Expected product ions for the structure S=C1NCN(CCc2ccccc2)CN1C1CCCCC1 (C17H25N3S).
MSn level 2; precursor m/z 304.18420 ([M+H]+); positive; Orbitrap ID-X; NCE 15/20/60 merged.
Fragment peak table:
{"m_z": [55.05391,83.08506,98.09595,105.06941,112.11162,117.06948,134.09598,171.09475,304.18268],
 "int": [7,20,5,72,20,2,100,54,10],
 "ann": ["C4H7+","C6H11+","C6H12N+","C8H9+","C7H14N+","C9H9+","C9H12N+","C8H15N2S+","C17H26N3S+"]}
